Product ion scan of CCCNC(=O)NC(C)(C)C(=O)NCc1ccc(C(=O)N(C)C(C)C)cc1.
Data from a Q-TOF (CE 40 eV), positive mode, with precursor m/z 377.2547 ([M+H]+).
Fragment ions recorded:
Ion m/z,norm. int.
207.1496,999
190.1232,440
91.0546,297
134.0602,120
162.1282,117
165.1025,116
148.0760,116
247.1802,103
72.0810,80
143.1182,55
275.1760,53
133.1014,44
202.0875,41
292.2029,38
120.0808,28
318.1810,28
Collision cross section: 188.6
